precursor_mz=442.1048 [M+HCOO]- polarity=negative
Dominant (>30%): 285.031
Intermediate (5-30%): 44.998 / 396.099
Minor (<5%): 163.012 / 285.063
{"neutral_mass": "397.1072", "formula": "C18H18F3N3O2S", "precursor_ion": "C19H19F3N3O4S-", "fragments": "396.099 C18H17F3N3O2S-", "neutral_losses": "CH2O2 (formic acid from the adduct) to 396.099", "smiles": "O=C(NCc1cccc(C(F)(F)F)c1)c1csc(C(=O)NC2CCCC2)n1", "name": "N2-CYCLOPENTYL-N4-{[3-(TRIFLUOROMETHYL)PHENYL]METHYL}-1,3-THIAZOLE-2,4-DICARBOXAMIDE", "instrument": "Orbitrap ID-X", "collision_energy": "20% (normalized)"}
